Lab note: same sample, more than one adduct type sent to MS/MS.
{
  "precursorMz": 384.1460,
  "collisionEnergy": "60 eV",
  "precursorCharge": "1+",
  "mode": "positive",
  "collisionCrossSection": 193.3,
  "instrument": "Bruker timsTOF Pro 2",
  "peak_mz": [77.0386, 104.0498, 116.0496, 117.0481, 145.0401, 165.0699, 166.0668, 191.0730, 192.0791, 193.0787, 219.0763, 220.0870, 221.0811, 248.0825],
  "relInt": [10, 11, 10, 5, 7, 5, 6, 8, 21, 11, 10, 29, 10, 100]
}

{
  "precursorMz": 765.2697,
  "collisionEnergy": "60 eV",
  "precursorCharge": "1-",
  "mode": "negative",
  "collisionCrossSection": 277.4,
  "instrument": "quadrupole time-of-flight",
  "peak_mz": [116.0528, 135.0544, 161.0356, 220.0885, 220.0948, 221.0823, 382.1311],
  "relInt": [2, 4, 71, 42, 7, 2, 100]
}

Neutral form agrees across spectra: 383.1387 from 384.1460 as [M+H]+, 383.1385 from 765.2697 as [2M-H]-.
Question: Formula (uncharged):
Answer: C22H17N5O2
Question: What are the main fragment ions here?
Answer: from the [M+H]+ precursor, 248.0825 C15H10N3O+, 220.0870 C14H10N3+, 145.0401 C8H5N2O+, 104.0498 C7H6N+, 77.0386 C6H5+
Question: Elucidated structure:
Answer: NC(=O)c1ccc(NC(=O)c2cn(-c3ccccc3)nc2-c2cccnc2)cc1
